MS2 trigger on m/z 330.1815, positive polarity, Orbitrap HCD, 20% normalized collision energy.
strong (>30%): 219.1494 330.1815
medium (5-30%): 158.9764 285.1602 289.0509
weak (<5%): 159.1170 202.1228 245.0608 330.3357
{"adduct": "[M+H]+", "formula": "C18H23N3O3", "groups": "lactam; imide; primary amine; benzene ring", "smiles": "NCCCCCc1cccc2c1CN(C1CCC(=O)NC1=O)C2=O", "name": "Lenalidomide-C5-NH2"}
